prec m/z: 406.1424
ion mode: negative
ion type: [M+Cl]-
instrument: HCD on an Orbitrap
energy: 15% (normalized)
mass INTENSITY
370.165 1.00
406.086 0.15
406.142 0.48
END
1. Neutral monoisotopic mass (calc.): 371.1733
2. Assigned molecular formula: C21H25NO5
3. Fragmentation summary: 370.165 C21H24NO5-
4. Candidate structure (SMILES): CCCCCOC(=O)c1ccc(NC(=O)C2C3CC4OC(=O)C2C4C3)cc1
5. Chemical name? pentyl 4-{[(2-oxohexahydro-2H-3,5-methanocyclopenta[b]furan-7-yl)carbonyl]amino}benzoate
